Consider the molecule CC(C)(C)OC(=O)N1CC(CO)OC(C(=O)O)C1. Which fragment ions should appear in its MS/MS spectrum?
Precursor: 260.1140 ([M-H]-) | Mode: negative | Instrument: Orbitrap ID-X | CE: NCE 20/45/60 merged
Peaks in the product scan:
strong (>30%): 260.1128 [C11H18NO6-]
medium (5-30%): 41.0028 [C2HO-] 41.9980 [CNO-] 43.0184 [C2H3O-] 160.0606 [C6H10NO4-]
weak (<5%): 57.0340 [C3H5O-] 73.0653 [C4H9O-] 98.0241 [C4H4NO2-] 142.0502 [C6H8NO3-]
